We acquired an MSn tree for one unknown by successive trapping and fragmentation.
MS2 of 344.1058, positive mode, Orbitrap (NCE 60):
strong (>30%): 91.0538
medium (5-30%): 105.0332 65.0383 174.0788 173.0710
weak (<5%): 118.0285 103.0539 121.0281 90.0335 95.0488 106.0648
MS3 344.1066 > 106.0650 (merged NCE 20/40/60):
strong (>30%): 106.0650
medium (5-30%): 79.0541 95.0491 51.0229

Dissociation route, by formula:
C17H18N3O3S+ -(C10H10N2O3S)-> C7H8N+
- How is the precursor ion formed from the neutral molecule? [M+H]+
- Neutral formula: C17H17N3O3S
- Inferred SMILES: CCc1nnc(-c2cccc(S(=O)(=O)NCc3ccccc3)c2)o1
